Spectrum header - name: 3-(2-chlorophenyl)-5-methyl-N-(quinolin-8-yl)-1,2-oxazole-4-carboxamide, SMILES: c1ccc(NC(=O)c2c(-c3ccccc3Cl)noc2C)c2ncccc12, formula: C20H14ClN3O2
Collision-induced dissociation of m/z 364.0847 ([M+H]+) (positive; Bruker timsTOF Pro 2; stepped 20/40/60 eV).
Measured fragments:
#1 178.0064  100
#2 364.0853  40
#3 150.0112  26
#4 220.0166  15
#5 346.0754  13
#6 304.0646  9
#7 123.0001  7
#8 111.0002  5
#9 193.0643  2
